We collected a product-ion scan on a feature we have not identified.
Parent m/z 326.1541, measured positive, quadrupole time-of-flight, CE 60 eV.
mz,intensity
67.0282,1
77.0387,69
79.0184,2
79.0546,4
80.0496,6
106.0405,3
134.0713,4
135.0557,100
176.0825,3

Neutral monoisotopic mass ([M+H]+): 326.1541 - 1.0073 = 325.1468 Da
Taking C15H23N3O3S from the 36 candidates at 10 ppm (+2.5 ppm error, RDBE 6).
MS2 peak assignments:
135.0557 C7H7N2O+, loss of C8H17NO2S
134.0713 C7H8N3+, loss of C8H16O3S
80.0496 C5H6N+, loss of C10H18N2O3S
Observed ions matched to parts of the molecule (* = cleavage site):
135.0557 *C(=O)c1cc(C2CC2)nn1*
All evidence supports C15H23N3O3S with the connectivity CC(C)(C)n1nc(C2CC2)cc1C(=O)NC1CCS(=O)(=O)C1.
